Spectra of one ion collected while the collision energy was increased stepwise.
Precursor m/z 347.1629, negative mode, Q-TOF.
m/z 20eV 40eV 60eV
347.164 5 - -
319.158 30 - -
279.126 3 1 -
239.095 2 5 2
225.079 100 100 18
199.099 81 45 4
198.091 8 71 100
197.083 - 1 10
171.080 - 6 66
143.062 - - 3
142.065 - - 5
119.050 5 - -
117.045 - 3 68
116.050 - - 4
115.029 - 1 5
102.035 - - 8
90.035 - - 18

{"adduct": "[M-H]-", "formula": "C19H20N6O", "smiles": "C#CCCC1(CCC(=O)Nc2cccc(-c3nc(C4CC4)n[nH]3)c2)N=N1", "name": "3-[3-(but-3-yn-1-yl)-3H-diazirin-3-yl]-N-[3-(3-cyclopropyl-1H-1,2,4-triazol-5-yl)phenyl]propanamide"}
